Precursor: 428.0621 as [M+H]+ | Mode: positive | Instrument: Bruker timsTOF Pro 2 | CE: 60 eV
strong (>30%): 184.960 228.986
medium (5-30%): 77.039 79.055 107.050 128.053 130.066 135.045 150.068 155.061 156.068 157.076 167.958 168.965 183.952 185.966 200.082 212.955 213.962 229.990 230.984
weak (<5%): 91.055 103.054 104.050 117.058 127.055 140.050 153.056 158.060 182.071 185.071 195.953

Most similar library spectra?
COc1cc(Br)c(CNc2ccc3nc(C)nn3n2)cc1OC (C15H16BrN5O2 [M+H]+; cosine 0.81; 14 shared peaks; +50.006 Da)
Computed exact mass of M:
427.0532
Elemental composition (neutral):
C20H18BrN3O3
Common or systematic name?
N-[(2-bromo-4,5-dimethoxyphenyl)methyl]-6-phenylpyridazine-4-carboxamide
Assigned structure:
COc1cc(Br)c(CNC(=O)c2cnnc(-c3ccccc3)c2)cc1OC
